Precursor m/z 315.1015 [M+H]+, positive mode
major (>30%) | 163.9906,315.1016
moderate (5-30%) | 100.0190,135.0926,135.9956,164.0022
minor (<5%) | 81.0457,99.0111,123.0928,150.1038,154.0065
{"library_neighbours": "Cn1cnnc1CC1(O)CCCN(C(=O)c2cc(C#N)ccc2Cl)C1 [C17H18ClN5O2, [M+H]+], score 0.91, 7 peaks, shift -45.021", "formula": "C16H15ClN4O", "fragments": "163.9906 C8H3ClNO+; 135.9956 C7H3ClN+; 135.0926 C8H11N2+; 100.0190 C7H2N+", "smiles": "N#Cc1ccc(Cl)c(C(=O)N2CCCC(c3ccn[nH]3)C2)c1", "instrument": "Bruker timsTOF Pro 2", "collision_energy": "20/40/60 eV combined", "ccs": "172.6"}
